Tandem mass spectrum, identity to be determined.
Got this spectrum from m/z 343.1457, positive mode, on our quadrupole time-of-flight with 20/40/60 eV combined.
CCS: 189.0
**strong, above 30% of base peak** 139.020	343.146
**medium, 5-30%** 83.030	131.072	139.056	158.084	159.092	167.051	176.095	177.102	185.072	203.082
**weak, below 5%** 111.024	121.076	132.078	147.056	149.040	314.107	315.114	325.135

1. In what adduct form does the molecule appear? [M+H]+
2. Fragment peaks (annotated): 167.051 C9H8FO2+, 139.056 C8H8FO+, 139.020 C7H4FO2+
3. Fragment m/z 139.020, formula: C7H4FO2+
4. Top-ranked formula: C19H19FN2O3
5. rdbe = 11
6. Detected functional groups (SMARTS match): amide, lactam, benzene ring, aryl fluoride
7. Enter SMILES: CCOc1c(F)cccc1C(=O)Nc1ccc2c(c1)CCCC(=O)N2
